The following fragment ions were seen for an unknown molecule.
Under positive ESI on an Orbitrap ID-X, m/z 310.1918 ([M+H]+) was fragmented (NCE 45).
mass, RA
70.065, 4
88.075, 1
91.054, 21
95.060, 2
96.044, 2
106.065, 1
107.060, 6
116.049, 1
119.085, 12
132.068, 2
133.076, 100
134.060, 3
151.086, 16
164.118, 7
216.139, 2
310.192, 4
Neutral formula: C19H23N3O
Best-matching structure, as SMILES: CCC(C(=O)N(C)C1CN(c2ccccn2)C1)c1ccccc1
